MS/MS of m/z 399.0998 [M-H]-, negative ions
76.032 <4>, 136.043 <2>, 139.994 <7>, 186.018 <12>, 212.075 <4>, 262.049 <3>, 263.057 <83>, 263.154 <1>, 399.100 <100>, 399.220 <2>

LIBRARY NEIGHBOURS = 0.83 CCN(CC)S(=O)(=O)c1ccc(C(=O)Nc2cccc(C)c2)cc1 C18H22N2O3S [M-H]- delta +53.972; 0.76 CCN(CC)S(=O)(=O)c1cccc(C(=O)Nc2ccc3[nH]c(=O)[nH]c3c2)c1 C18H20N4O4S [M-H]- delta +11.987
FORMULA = C18H19F3N2O3S
PRECURSOR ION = C18H18F3N2O3S-
FRAGMENTS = 212.075 C10H14NO2S-; 186.018 C8H3F3NO-; 76.032 C6H4-
GROUPS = amide, sulfonamide, benzene ring, trifluoromethyl
SMILES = c1(C(F)(F)F)cccc(NC(=O)c2ccc(S(=O)(=O)N(CC)CC)cc2)c1
INSTRUMENT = Bruker timsTOF Pro 2
COLLISION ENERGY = stepped 20/40/60 eV
CCS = 194.8
